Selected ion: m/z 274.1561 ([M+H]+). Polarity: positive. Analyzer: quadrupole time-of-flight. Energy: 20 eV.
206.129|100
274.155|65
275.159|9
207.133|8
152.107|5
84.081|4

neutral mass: 273.1477
formula: C15H19N3O2
fragments: 206.129 C11H16N3O+, 152.107 C9H14NO+, 84.081 C5H10N+
smiles: O=C(NC1CCN(C(=O)C2CC2)CC1)c1ccncc1
